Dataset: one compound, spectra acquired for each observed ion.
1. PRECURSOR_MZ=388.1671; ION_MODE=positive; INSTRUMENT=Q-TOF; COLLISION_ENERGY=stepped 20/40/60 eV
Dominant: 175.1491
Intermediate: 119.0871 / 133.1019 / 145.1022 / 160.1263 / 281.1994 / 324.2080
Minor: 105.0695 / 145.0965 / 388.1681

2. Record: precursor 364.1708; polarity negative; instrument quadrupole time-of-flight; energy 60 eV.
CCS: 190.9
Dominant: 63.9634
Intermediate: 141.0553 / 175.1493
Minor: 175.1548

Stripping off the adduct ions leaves 365.1779 from 388.1671 as [M+Na]+; 365.1781 from 364.1708 as [M-H]-.
1. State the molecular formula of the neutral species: C18H27N3O3S
2. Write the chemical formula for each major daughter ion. from the [M+Na]+ precursor, 175.1491 C13H19+, 160.1263 C12H16+, 145.1022 C11H13+, 119.0871 C9H11+
3. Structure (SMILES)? CCCn1c(O)nnc1S(=O)(=O)Cc1c(C)cc(C(C)(C)C)cc1C
4. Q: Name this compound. 5-[(4-tert-butyl-2,6-dimethylphenyl)methanesulfonyl]-4-propyl-4H-1,2,4-triazol-3-ol
